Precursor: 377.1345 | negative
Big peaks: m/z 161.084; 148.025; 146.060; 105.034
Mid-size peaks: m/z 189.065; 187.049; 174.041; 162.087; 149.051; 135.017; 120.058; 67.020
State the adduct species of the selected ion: [M-H]-
Identify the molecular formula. C17H17F3N6O
How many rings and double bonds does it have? 11
Tentative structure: Cc1nn(C)c2ncc(NC(=O)C3CCn4c(cnc4C(F)(F)F)C3)cc12
Instrument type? Bruker timsTOF Pro 2
Collision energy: 60 eV
CCS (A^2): 191.7
